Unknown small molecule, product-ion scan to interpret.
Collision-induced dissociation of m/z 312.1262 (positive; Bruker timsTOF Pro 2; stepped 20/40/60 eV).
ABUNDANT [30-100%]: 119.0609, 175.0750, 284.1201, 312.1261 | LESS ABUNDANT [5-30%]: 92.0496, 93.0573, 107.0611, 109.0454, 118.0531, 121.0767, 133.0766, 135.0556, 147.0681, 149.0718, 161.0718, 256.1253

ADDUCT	[M+H]+
PRECURSOR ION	C16H15FN5O+
FRAGMENTS	135.0556 C7H7N2O+, 119.0609 C7H7N2+, 109.0454 C7H6F+, 92.0496 C6H6N+
DIAGNOSTIC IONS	109.0454 = fluorobenzyl
FORMULA	C16H14FN5O
GROUPS	amide, benzene ring, pyridine, aryl fluoride
SMILES	Cc1ncccc1NC(=O)c1cn(Cc2cccc(F)c2)nn1
